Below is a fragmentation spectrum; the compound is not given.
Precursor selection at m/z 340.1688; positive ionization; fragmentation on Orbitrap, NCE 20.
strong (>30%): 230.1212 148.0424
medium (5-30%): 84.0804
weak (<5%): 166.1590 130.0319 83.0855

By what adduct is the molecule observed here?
[M+H]+
Give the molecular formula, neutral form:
C16H25N3O3S
Suggested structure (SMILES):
Cc1ccc(OC2CCCN(S(=O)(=O)C3CCCCC3)C2)nn1
